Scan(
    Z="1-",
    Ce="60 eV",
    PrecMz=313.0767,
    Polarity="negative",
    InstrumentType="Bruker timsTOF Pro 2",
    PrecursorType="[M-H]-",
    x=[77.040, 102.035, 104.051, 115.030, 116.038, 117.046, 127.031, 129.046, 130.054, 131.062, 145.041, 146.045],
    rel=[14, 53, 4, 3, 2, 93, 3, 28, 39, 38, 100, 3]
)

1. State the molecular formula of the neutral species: C15H14N4O2S
2. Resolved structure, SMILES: Cc1cnc(CNC(=O)Cn2c(=O)cnc3ccccc32)s1
